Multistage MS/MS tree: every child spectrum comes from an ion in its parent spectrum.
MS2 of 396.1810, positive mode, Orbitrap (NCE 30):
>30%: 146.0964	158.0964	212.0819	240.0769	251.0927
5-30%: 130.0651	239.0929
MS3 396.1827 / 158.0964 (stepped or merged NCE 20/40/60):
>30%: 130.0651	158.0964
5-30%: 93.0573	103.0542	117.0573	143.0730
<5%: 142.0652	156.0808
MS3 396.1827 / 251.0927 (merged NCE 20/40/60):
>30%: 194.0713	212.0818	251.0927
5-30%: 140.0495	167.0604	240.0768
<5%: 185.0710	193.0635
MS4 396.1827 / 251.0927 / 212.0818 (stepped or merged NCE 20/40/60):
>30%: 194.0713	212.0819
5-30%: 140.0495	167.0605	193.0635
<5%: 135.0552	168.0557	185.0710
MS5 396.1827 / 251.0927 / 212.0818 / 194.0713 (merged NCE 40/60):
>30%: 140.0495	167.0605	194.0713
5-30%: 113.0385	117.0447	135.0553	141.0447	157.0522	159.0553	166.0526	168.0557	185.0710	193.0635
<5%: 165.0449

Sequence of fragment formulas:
C24H22N5O+, minus C13H10N4O gives C11H12N+
C24H22N5O+, minus C10H11N gives C14H11N4O+, minus C2HN gives C12H10N3O+, minus H2O gives C12H8N3+
How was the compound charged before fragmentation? [M+H]+
Based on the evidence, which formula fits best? C24H21N5O
What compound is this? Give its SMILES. c1cc2cc(-c3ccnc(C(=O)N4CC5(CCC5)C4c4cccnc4)c3)cnc2[nH]1
